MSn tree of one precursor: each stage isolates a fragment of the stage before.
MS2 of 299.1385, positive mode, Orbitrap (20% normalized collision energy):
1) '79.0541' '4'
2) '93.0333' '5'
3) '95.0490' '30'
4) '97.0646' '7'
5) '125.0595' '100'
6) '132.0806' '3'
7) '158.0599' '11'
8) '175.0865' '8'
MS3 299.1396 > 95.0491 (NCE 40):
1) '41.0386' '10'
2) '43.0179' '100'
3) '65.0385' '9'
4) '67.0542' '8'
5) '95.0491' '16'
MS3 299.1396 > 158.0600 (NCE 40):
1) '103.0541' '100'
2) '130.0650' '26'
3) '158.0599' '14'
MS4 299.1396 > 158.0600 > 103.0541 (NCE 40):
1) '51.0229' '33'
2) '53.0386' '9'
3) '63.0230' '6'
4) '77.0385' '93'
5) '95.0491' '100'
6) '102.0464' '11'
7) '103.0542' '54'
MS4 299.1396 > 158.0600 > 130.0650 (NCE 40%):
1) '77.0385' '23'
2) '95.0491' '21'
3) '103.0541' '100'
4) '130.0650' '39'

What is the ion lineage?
C17H19N2O3+ -(C11H12N2O2)-> C6H7O+
C17H19N2O3+ -(C7H11NO2)-> C10H8NO+ -(C2HNO)-> C8H7+
C17H19N2O3+ -(C7H11NO2)-> C10H8NO+ -(CO)-> C9H8N+
adduct: [M+H]+
formula: C17H18N2O3
smiles: COCC(NC(=O)c1cc2cccc(C)c2[nH]1)c1ccco1
